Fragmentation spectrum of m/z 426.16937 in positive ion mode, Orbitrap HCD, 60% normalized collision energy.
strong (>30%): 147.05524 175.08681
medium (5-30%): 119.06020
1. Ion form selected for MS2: [M+H]+
2. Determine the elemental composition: C22H24ClN5O2
3. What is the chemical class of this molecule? Organoheterocyclic compounds / Benzimidazoles
4. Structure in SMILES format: O=c1[nH]c2ccccc2n1CCCN1CCC(n2c(=O)[nH]c3cc(Cl)ccc32)CC1
5. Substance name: domperidone
